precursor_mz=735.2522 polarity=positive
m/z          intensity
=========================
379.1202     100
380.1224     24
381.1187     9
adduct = [2M+Na]+
neutral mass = 356.1307
formula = C18H20N4O2S
instrument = Bruker timsTOF Pro 2
collision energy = 40 eV
ccs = 268.0
